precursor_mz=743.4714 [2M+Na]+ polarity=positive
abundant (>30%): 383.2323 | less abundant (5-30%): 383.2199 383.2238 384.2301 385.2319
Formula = C21H32N2O3
Precursor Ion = C42H64N4NaO6+
Rdbe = 7
Instrument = Bruker timsTOF Pro 2
Collision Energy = 20 eV
Ccs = 283.7
